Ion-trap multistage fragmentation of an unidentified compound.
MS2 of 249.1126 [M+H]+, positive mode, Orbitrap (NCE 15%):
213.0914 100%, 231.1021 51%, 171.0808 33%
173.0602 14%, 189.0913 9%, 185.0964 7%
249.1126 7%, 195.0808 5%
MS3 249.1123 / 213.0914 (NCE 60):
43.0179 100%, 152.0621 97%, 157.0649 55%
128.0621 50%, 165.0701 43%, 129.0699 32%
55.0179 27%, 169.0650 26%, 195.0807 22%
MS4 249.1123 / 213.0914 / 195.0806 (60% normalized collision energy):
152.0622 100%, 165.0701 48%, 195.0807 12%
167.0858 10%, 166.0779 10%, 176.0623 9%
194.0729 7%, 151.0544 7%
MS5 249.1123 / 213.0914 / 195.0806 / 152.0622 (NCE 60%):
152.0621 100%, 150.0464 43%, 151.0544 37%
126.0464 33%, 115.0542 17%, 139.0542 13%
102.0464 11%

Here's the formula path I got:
C14H17O4+, minus H4O2 gives C14H13O2+, minus H2O gives C14H11O+, minus C2H3O gives C12H8+
formula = C14H16O4
class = Benzopyrans / 2-benzopyrans
smiles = CC(=O)CCCC1Cc2cccc(O)c2C(=O)O1
name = 3-(4-Oxopentyl)-8-hydroxy-3,4-dihydro-1H-2-benzopyran-1-one
main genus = Penicillium
